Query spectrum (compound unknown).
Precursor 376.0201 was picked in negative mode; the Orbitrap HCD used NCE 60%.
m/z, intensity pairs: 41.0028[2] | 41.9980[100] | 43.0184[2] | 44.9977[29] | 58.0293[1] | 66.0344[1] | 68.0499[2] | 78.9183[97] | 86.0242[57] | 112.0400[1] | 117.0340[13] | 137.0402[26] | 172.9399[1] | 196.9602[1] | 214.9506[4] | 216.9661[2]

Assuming [M+HCOO]-, subtracting the adduct gives 376.0201 - 44.9982 = 331.0219 Da for the neutral.
Allowing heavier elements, C13H15BrFNO3 fits at -0.1 ppm (RDBE 6).
Key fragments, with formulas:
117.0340 C8H5O-, loss of C6H11BrFNO4
86.0242 C3H4NO2-, loss of C11H12BrFO3
78.9183 Br-, loss of C14H16FNO5; bromide
41.9980 CNO-, loss of C13H16BrFO4; cyanate
Answer: C13H15BrFNO3, CC(O)(C(=O)NC1CC(O)C1)c1ccc(F)c(Br)c1
